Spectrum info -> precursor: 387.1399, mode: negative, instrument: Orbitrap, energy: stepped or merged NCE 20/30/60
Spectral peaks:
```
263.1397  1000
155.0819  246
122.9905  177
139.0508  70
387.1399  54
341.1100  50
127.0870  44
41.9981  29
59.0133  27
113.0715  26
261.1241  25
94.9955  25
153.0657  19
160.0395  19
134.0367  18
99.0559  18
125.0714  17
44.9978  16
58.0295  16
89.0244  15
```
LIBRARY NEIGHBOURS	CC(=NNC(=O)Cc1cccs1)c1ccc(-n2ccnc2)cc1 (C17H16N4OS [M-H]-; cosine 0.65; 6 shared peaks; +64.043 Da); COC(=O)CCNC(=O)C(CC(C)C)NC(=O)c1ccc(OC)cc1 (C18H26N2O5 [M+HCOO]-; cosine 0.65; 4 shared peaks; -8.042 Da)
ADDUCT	[M-H]-
FORMULA	C20H24N2O4S
PRECURSOR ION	C20H23N2O4S-
FRAGMENTS	263.1397 C14H19N2O3-, 155.0819 C7H11N2O2-, 139.0508 C6H7N2O2-, 127.0870 C6H11N2O-, 122.9905 C6H3OS-
DIAGNOSTIC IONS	41.9981 = cyanate
SMILES	COc1ccc(C(O)CNC(=O)C2CCCN2C(=O)Cc2cccs2)cc1
